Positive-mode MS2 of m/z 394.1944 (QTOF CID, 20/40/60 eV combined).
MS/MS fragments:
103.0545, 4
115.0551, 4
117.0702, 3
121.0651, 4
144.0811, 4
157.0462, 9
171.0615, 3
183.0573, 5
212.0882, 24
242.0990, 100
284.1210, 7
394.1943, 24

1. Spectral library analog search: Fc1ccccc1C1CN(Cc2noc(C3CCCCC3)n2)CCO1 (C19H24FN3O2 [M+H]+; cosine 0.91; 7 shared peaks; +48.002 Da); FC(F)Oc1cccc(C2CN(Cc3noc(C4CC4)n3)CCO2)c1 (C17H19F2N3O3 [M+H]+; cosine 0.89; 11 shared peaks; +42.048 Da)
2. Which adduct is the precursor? [M+H]+
3. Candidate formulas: C17H26F3N3O4 (-1.1 ppm), C20H25F2N3O3 (+1.8 ppm), C15H26ClF2N7O (+4.0 ppm), C15H31F3NO5P (-5.3 ppm); 80 CHNOPSFCl formulas within 10 ppm
4. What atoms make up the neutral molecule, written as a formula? C20H25F2N3O3
5. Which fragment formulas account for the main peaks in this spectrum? 284.1210 C13H16F2N3O2+; 242.0990 C12H14F2NO2+; 212.0882 C11H12F2NO+; 171.0615 C9H9F2O+; 157.0462 C8H7F2O+; 144.0811 C10H10N+; 121.0651 C8H9O+; 103.0545 C8H7+
6. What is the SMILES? FC(F)Oc1cccc(C2CN(Cc3noc(C4CCCCC4)n3)CCO2)c1
7. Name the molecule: 4-[(5-cyclohexyl-1,2,4-oxadiazol-3-yl)methyl]-2-[3-(difluoromethoxy)phenyl]morpholine
